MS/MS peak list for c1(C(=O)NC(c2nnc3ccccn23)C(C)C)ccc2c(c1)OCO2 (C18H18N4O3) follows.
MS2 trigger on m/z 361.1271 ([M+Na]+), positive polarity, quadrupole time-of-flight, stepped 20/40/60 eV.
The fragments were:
    361.127 -> 100 C18H18N4NaO3+
    180.102 -> 99 C10H14NO2+
    138.055 -> 7 C7H8NO2+
    120.044 -> 68 C7H6NO+
    79.018 -> 8 C5H3O+
